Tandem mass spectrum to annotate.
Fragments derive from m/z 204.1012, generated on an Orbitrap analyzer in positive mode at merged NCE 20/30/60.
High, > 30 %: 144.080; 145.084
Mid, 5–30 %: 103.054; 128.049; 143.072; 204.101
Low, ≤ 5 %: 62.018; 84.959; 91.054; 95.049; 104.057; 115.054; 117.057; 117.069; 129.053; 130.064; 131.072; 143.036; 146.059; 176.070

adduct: [M+H]+
precursor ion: C12H14NO2+
fragments: 144.080 C10H10N+; 143.072 C10H9N+; 128.049 C9H6N+
neutral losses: C2H4O2 (acetic acid) to 144.080
formula: C12H13NO2
groups: carboxylic acid, benzene ring, indole
smiles: Cn1cc(CCC(=O)O)c2ccccc21
